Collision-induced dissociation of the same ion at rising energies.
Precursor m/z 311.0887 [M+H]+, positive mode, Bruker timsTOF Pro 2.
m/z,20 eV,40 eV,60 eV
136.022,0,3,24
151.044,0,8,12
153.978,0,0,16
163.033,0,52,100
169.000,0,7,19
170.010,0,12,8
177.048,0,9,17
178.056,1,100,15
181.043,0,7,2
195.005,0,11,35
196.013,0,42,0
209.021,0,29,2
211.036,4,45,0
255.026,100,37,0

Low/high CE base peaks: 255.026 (C10H11N2O2S2+) / 163.033 (C8H7N2S+).
{"formula": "C14H18N2O2S2", "smiles": "Cc1sc2ncnc(SCC(=O)OC(C)(C)C)c2c1C"}
